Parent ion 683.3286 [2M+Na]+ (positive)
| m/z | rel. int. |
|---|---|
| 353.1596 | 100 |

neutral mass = 330.1692
formula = C17H22N4O3
smiles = c1c(OC)ccnc1C(=O)NC1CCCc2cn(CCOC)nc21
instrument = Bruker timsTOF Pro 2
collision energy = 60 eV
ccs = 243.1
